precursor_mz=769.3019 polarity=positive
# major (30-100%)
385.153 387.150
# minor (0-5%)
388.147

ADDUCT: [2M+H]+
FORMULA: C19H21ClN6O
FRAGMENTS: 385.153 C19H22ClN6O+
INSTRUMENT: Bruker timsTOF Pro 2
COLLISION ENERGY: 20 eV
CCS: 265.7
